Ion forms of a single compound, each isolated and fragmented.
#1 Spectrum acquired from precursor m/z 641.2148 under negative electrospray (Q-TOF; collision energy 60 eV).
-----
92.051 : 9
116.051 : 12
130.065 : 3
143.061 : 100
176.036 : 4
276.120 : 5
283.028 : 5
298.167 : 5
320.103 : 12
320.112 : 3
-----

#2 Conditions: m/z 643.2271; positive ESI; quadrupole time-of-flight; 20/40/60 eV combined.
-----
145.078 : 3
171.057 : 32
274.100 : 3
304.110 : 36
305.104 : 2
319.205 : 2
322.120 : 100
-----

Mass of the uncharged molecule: 321.1110 from 641.2148 as [2M-H]-, 321.1099 from 643.2271 as [2M+H]+.
FORMULA	C18H15N3O3
FRAGMENTS	from the [2M-H]- precursor, 320.103 C18H14N3O3-; 176.036 C9H6NO3-; 143.061 C9H7N2-; 116.051 C8H6N-; 92.051 C6H6N-
SMILES	Cc1ccc(C(=O)O)cc1NC(=O)c1cnn(-c2ccccc2)c1
